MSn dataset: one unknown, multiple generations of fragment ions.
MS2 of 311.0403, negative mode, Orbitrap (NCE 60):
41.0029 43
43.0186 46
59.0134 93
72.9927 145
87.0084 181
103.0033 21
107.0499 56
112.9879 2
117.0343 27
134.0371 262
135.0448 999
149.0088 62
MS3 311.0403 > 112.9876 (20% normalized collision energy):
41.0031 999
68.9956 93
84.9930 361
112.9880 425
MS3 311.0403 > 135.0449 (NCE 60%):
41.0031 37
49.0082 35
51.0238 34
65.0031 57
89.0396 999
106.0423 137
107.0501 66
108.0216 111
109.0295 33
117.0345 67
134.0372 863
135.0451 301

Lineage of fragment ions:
C13H11O9- -(C9H10O5)-> C4HO4-
C13H11O9- -(C5H4O7)-> C8H7O2-
Adduct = [M-H]-
Formula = C13H12O9
Smiles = O=C(C=Cc1ccc(O)c(O)c1)OC(C(=O)O)C(O)C(=O)O
Name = caftaric acid
